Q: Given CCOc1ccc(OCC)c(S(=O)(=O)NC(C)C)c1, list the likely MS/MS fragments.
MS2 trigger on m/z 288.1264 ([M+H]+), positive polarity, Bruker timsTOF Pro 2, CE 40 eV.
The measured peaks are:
<peaks>
[77.0385, 39.2]
[79.0545, 21.4]
[81.0335, 25.2]
[81.0699, 59.3]
[91.0542, 55.6]
[93.0332, 7.5]
[94.0419, 17.1]
[101.0053, 16.5]
[109.0286, 41.7]
[109.0650, 47.1]
[119.0496, 32.1]
[121.0651, 15.3]
[125.0235, 30.8]
[129.0006, 72.4]
[137.0601, 100.0]
[156.9959, 91.7]
</peaks>
Collision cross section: 162.8
